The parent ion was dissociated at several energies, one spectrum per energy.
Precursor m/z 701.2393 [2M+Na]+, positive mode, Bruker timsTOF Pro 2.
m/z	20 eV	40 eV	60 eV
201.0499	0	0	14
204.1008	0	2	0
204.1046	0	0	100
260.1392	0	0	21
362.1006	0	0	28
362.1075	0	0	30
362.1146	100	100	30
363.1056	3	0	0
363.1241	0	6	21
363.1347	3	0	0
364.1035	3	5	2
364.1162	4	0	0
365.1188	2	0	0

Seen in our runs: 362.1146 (C15H21N3NaO4S+) tops the low-energy scan, 204.1046 (C9H18NO2S+) tops the high-energy scan.
Major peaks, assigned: 362.1146 C15H21N3NaO4S+; 260.1392 C14H18N3O2+; 204.1046 C9H18NO2S+
What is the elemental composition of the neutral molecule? C15H21N3O4S
Which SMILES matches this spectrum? CN(Cc1nc(-c2ccoc2)no1)C1CCCCC1S(C)(=O)=O
